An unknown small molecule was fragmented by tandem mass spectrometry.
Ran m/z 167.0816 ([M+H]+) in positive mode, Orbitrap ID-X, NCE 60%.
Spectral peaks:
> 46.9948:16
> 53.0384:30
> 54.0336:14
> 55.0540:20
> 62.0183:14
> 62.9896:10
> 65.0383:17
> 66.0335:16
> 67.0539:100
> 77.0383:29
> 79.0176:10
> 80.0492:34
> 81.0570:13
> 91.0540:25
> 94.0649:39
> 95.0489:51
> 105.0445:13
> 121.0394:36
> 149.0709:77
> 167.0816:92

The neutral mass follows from [M+H]+ as 167.0816 - 1.0073 = 166.0743 Da.
Nothing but C8H10N2O2 fits inside 5 ppm (+0.6 ppm off, RDBE 5).
Proposed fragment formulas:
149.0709 C8H9N2O+, loss of water (H2O)
121.0394 C6H5N2O+, loss of C2H6O
105.0445 C6H5N2+, loss of C2H6O2
55.0540 C4H7+, loss of C4H4N2O2
53.0384 C4H5+, loss of C4H6N2O2
The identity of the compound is O=C(O)c1n[nH]c2c1CCCC2, formula C8H10N2O2.
